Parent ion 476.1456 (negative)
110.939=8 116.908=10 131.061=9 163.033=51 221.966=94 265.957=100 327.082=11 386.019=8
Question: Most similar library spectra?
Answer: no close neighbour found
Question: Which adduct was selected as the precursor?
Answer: [M+Cl]-
Question: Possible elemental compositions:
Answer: C17H32NO10P (-0.4 ppm), C20H31N3O4S2 (+1.4 ppm), C13H29ClN9O4P (-1.5 ppm), C14H25F2N7O7 (-4.9 ppm), C19H34Cl2FN3OS (-4.9 ppm); 79 CHNOPSFCl formulas within 5 ppm
Question: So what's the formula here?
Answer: C20H31N3O4S2
Question: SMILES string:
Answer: CC1CCC(NC(=O)C2CCN(S(=O)(=O)c3cc(C(=O)N(C)C)cs3)CC2)CC1
Question: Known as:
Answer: 1-{[4-(DIMETHYLCARBAMOYL)THIOPHEN-2-YL]SULFONYL}-N-(4-METHYLCYCLOHEXYL)PIPERIDINE-4-CARBOXAMIDE
Question: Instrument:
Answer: Orbitrap ID-X
Question: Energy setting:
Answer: NCE 20/30/60 merged
